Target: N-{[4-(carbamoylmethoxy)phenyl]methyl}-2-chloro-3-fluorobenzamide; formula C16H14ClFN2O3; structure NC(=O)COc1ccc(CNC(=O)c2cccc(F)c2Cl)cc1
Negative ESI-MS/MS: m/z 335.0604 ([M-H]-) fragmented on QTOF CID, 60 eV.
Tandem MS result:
(93.0345 47) C6H5O-
(118.0306 100)
(119.0486 29) C8H7O-
(120.0432 33)
(120.0463 17)
Ion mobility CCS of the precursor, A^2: 183.4
